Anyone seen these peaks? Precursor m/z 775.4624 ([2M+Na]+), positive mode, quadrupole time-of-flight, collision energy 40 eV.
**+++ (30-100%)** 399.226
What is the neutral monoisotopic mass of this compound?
376.2362
Formula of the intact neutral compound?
C21H32N2O4
How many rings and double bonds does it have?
7
